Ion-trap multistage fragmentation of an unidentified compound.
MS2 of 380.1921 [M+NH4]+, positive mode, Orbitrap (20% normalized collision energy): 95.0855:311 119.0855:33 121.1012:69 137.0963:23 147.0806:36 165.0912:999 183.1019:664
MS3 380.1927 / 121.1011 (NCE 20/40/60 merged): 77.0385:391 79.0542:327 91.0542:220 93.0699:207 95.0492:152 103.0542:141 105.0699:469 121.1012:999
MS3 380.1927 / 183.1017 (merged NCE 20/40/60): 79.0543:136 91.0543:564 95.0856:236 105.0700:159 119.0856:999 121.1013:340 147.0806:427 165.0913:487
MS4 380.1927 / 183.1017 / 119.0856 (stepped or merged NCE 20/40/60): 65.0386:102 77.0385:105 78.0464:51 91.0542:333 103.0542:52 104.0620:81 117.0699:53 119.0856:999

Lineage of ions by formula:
C16H30NO9+, minus C7H17NO9 gives C9H13+
C16H30NO9+, minus C6H15NO6 gives C10H15O3+, minus CH4O3 gives C9H11+
Q: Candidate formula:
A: C16H26O9
Q: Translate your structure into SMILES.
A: CC1=C(COC2OC(CO)C(O)C(O)C2O)C(C(CO)C(=O)O)CC1
